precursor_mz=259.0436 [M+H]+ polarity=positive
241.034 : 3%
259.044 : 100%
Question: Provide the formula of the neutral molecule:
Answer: C9H5F3N4O2
Question: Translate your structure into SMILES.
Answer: O=C(O)c1ccn(-c2nccc(C(F)(F)F)n2)n1
Question: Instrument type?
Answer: Orbitrap ID-X
Question: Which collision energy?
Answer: 20% (normalized)
